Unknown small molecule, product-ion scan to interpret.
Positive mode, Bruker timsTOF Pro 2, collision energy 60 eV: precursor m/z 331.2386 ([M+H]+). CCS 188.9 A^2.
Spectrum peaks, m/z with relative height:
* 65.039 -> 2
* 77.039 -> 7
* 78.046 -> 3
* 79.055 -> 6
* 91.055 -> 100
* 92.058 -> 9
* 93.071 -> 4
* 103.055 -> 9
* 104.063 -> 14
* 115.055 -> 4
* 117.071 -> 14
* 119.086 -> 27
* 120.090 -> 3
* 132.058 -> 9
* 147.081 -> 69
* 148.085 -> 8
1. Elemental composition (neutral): C20H30N2O2
2. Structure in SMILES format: C1(CNC(=O)C(C)C)CCCN(C(=O)c2ccc(C(C)C)cc2)C1
3. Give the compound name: 2-methyl-N-({1-[4-(propan-2-yl)benzoyl]piperidin-3-yl}methyl)propanamide
